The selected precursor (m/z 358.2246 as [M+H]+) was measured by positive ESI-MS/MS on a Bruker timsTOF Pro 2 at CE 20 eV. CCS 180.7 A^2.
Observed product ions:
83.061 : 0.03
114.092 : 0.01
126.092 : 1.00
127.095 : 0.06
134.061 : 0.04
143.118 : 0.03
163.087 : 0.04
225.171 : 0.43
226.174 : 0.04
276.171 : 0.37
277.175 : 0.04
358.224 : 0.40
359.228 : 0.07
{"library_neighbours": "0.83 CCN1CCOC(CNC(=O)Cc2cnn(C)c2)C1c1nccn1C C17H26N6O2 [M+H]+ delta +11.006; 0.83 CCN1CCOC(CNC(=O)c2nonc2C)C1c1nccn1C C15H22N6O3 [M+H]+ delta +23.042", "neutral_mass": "357.2165", "formula": "C19H27N5O2", "groups": "amide, tertiary amine, pyridine, morpholine, imidazole", "smiles": "CCN1CCOC(CNC(=O)Cc2ccncc2C)C1c1nccn1C"}
